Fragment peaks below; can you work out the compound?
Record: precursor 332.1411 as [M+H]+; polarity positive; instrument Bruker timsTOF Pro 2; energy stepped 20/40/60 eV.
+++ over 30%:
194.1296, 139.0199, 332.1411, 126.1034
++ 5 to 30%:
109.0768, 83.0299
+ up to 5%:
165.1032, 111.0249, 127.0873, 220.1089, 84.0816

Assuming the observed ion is [M+H]+, M is 332.1411 - 1.0073 = 331.1338 Da.
Got 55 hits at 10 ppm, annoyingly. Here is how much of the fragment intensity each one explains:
C10H18FN9OS -0.2 ppm, 100%
C14H19F2N3O4 -1.6 ppm, 100%
C17H18FN3O3 +1.8 ppm, 100%
C11H20F3N3O5 -5.1 ppm, 100%
C10H15F2N9O2 +6.5 ppm, 100%
In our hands C17H18FN3O3 and C14H19F2N3O4 covered the product ions equally; we went with C17H18FN3O3 (+1.8 ppm, RDBE 10).
Fragment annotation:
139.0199 C7H4FO2+, loss of C10H15N3O
126.1034 C6H12N3+, loss of C11H7FO3
83.0299 C5H4F+, loss of C12H15N3O3
Suggested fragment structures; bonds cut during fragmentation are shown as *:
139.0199 *C(=O)c1c(O)cccc1F
Confirmed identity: 2-[3-(5-cyclopropyl-1,2,4-oxadiazol-3-yl)piperidine-1-carbonyl]-3-fluorophenol, C17H18FN3O3, O=C(c1c(O)cccc1F)N1CCCC(c2noc(C3CC3)n2)C1
